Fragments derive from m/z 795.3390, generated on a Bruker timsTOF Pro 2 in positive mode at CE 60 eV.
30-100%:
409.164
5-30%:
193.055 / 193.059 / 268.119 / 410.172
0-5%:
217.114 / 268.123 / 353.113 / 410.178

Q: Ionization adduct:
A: [2M+Na]+
Q: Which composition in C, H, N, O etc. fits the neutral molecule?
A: C20H23FN4O3
Q: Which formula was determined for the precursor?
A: C40H46F2N8NaO6+
Q: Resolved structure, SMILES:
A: CC1(C)CN(C(=O)CN2CCOCC2=O)C1c1nccn1-c1ccc(F)cc1
